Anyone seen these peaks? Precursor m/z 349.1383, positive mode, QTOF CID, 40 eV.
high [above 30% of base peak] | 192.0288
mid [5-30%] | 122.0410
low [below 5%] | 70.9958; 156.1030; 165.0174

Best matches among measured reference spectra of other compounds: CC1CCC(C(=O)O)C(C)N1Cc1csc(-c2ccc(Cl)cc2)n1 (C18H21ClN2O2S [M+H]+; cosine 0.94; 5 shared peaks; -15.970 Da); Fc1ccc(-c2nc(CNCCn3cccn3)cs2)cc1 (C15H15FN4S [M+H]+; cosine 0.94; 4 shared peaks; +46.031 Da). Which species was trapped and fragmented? [M+H]+. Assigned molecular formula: C18H21FN2O2S. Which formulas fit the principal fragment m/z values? 192.0288 C10H7FNS+. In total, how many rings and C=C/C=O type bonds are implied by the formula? 9. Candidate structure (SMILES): s1cc(CN2C(C)CCC(C(=O)O)C2C)nc1-c1ccc(F)cc1.
